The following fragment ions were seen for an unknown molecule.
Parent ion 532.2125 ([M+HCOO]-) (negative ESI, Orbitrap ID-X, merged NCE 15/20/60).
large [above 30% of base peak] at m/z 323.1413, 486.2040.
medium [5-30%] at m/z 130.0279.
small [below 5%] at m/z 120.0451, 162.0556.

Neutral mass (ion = [M+HCOO]-): 532.2125 - 44.9982 = 487.2143 Da.
Of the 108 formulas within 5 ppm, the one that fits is C26H26FN7O2 (+2.2 ppm, RDBE 17).
Candidate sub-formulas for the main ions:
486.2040 C26H25FN7O2-, loss of formic acid from the adduct (CH2O2)
162.0556 C9H8NO2-, loss of C18H19FN6O2
Which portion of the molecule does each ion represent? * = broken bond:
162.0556 *Oc1cccc(NC(=O)C=C)c1
Solution: Avitinib (C26H26FN7O2), SMILES C=CC(=O)Nc1cccc(Oc2nc(Nc3ccc(N4CCN(C)CC4)c(F)c3)nc3[nH]ccc23)c1.
Class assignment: Diazinanes / Piperazines
